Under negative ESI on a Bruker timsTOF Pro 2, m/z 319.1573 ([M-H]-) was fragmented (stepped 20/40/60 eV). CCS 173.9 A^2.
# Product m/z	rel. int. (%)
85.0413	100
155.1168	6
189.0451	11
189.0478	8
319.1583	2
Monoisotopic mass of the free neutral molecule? 320.1649
Candidate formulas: C16H29FOS2 (+0.6 ppm), C16H21FN4O2 (-0.9 ppm), C14H20F4N4 (+6.8 ppm); 29 CHNOPSFCl formulas within 10 ppm
Chemical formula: C16H21FN4O2
Canonical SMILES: CC(NC(=O)NC(C)C(C)C)c1nc(-c2ccc(F)cc2)no1
Name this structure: 1-{1-[3-(4-fluorophenyl)-1,2,4-oxadiazol-5-yl]ethyl}-3-(3-methylbutan-2-yl)urea
